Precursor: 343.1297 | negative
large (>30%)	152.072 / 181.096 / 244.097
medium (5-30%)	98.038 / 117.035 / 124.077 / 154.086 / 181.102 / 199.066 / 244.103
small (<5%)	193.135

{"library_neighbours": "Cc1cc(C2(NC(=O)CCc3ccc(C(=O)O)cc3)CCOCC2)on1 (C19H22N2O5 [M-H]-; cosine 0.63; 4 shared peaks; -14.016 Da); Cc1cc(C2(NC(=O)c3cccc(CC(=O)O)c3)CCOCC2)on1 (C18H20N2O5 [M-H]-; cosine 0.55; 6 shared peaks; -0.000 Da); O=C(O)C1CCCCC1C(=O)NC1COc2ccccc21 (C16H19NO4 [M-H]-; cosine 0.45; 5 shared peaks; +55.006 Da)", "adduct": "[M-H]-", "formula": "C18H20N2O5", "precursor_ion": "C18H19N2O5-", "fragments": "244.103 C17H12N2-, 244.097 C14H14NO3-, 199.066 C12H9NO2-, 154.086 C8H12NO2-, 152.072 C8H10NO2-, 124.077 C7H10NO-, 117.035 C8H5O-", "smiles": "Cc1cc(C2(NC(=O)Cc3ccc(C(=O)O)cc3)CCOCC2)on1", "instrument": "Bruker timsTOF Pro 2", "collision_energy": "40 eV", "ccs": "201.9"}
